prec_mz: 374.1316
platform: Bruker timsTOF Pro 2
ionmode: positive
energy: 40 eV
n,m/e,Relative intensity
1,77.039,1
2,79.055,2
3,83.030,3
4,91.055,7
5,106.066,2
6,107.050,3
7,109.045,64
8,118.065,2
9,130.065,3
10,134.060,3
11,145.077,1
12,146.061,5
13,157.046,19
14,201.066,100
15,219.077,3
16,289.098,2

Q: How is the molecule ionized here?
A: [M+H]+
Q: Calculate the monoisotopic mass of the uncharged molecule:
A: 373.1238
Q: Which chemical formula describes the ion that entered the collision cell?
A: C19H18F2N3O3+
Q: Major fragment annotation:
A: 201.066 C11H9N2O2+, 157.046 C8H7F2O+, 109.045 C7H6F+, 107.050 C7H7O+, 91.055 C7H7+
Q: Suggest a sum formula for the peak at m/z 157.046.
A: C8H7F2O+
Q: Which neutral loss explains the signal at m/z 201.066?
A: C8H9F2NO
Q: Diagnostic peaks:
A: 91.055 = benzyl/tropylium
Q: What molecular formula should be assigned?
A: C19H17F2N3O3
Q: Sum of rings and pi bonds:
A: 12
Q: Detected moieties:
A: amide; benzene ring; pyrazole
Q: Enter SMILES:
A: Cc1ccc(-n2[nH]c(C(=O)NCc3ccccc3OC(F)F)cc2=O)cc1
